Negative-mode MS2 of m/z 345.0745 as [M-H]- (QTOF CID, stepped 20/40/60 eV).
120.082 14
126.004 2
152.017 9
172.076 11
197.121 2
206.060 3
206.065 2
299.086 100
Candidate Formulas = C14H19O8P (+0.1 ppm), C17H18N2O2S2 (+2.3 ppm), C13H16ClFN4O4 (-7.6 ppm); 109 CHNOPSFCl formulas within 10 ppm
Formula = C17H18N2O2S2
Precursor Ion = C17H17N2O2S2-
Fragments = 299.086 C16H15N2O2S-, 172.076 C11H10NO-, 152.017 C7H6NOS-, 120.082 C8H10N-
Smiles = Cc1cccc(NC(=O)C2CSCN2C(=O)c2ccsc2)c1C
